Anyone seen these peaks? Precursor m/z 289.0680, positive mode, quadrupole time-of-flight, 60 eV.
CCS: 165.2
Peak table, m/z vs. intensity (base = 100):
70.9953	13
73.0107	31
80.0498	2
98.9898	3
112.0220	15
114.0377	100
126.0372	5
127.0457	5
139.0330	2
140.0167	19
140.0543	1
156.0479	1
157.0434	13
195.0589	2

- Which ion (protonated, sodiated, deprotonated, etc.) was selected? [M+H]+
- Write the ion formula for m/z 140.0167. C6H6NOS+
- Based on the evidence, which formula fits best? C11H16N2O3S2
- Which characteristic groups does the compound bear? amide, thiazole
- Resolved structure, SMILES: Cc1nc(C)c(C(=O)NC2(C)CCS(=O)(=O)C2)s1
